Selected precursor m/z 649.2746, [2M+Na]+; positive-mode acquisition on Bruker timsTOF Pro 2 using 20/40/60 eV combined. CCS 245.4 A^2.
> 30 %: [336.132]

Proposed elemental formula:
C17H19N3O3
Rings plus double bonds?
10
